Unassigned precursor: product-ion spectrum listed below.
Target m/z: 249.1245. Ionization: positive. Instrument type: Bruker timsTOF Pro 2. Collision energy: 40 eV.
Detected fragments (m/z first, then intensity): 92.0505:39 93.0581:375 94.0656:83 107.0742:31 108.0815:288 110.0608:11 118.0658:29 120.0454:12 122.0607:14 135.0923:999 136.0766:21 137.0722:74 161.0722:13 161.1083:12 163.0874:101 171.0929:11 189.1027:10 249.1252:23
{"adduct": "[M+H]+", "formula": "C13H16N2O3", "smiles": "Cc1cc(C(=O)NC2CC(CC(=O)O)C2)ccn1"}
